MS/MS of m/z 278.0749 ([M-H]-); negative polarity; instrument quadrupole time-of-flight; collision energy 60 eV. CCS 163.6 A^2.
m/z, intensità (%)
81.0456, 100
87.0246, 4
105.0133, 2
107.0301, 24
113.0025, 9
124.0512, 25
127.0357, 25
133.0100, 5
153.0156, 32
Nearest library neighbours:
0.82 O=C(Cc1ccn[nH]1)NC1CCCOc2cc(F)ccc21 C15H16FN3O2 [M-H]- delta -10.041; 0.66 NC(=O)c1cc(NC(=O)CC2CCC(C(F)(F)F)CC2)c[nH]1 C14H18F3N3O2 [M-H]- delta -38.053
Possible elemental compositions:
C13H11F2N3O2 (+0.9 ppm), C16H13N3S (-3.0 ppm), C16H10FN3O (+5.0 ppm), C8H14FN5O3S (+7.3 ppm); 30 CHNOPSFCl formulas within 10 ppm
What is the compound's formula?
C13H11F2N3O2
Formula, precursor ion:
C13H10F2N3O2-
For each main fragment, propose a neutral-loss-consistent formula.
153.0156 C8H3F2O-; 127.0357 C7H5F2-; 81.0456 C4H5N2-
Output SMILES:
Cc1cc(NC(=O)Cc2ccc(F)c(F)c2)nc(=O)[nH]1
